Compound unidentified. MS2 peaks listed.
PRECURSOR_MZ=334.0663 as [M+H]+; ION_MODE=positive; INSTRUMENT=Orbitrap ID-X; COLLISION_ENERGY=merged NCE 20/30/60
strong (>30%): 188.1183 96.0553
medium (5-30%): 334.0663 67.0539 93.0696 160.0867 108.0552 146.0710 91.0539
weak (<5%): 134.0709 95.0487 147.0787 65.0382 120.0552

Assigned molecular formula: C14H16BrN5
Canonical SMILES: Brc1cnn(C2CC3CCC(C2)N3c2ncccn2)c1
